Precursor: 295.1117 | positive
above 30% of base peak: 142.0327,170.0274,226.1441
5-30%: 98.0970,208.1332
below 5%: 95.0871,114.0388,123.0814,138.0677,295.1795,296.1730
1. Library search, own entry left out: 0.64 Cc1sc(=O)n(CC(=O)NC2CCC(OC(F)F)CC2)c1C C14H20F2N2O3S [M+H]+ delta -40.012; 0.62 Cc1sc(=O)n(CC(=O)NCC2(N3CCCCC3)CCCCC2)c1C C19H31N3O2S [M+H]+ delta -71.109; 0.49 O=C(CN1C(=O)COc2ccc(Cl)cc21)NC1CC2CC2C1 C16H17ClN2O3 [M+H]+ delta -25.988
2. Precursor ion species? [M+H-NH3]+
3. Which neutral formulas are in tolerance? C14H21N3O3S (+2.0 ppm), C12H23F2N3S2 (+2.7 ppm), C11H23Cl2N5O (+9.7 ppm), C9H19F2N7OS (-9.7 ppm), C12H20F3N3OS (+9.8 ppm); 34 CHNOPSFCl formulas within 10 ppm
4. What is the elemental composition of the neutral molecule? C14H21N3O3S
5. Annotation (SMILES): Cc1sc(=O)n(CC(=O)NC2(C(N)=O)CCCCC2)c1C
6. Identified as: 1-[2-(4,5-dimethyl-2-oxo-2,3-dihydro-1,3-thiazol-3-yl)acetamido]cyclohexane-1-carboxamide
7. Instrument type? Bruker timsTOF Pro 2
8. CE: 20 eV
9. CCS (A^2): 168.5
